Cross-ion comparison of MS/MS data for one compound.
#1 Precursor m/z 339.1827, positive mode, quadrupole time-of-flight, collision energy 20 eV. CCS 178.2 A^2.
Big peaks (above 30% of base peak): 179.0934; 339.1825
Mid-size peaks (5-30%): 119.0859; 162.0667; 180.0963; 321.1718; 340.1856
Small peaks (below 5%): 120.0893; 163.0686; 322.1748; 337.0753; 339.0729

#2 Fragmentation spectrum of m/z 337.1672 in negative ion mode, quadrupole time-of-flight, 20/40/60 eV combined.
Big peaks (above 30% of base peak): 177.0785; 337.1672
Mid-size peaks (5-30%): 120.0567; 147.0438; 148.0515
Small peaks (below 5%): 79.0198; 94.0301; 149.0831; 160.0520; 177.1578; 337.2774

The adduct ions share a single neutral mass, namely 338.1754 from 339.1827 as [M+H]+; 338.1745 from 337.1672 as [M-H]-.
Question: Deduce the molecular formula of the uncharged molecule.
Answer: C19H22N4O2
Question: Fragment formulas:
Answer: from the [M+H]+ precursor, 321.1718 C19H21N4O+, 179.0934 C8H11N4O+, 162.0667 C8H8N3O+, 119.0859 C9H11+
Question: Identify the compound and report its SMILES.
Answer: CC(C)(CC(=O)NCCc1nnc(-c2ccco2)[nH]1)c1ccccc1
